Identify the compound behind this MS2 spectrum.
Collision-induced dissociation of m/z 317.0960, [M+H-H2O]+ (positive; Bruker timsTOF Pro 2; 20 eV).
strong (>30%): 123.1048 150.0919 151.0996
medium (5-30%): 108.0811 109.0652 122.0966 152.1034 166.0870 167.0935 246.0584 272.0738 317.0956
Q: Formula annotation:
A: C16H18N2O4S
Q: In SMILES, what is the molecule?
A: N#Cc1ccccc1S(=O)(=O)N1CCC(C2(C(=O)O)CC2)CC1
